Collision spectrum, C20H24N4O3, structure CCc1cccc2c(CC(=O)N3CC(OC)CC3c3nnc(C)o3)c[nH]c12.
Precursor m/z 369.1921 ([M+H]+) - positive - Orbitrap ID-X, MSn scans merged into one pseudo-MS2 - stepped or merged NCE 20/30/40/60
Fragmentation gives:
41.0386/6 C3H5+,
68.0494/51 C4H6N+,
77.0385/2 C6H5+,
89.0385/3,
95.0491/3,
100.0756/35 C5H10NO+,
102.0464/2,
115.0542/21 C9H7+,
116.0621/4,
117.0573/4 C8H7N+,
129.0573/12 C9H7N+,
130.0651/12 C9H8N+,
141.0573/4 C10H7N+,
142.0652/28 C10H8N+,
143.0730/44 C10H9N+,
157.0522/7 C10H7NO+,
158.0964/100 C11H12N+,
184.1083/17 C8H14N3O2+,
186.0913/19 C12H12NO+,
285.1602/3 C17H21N2O2+
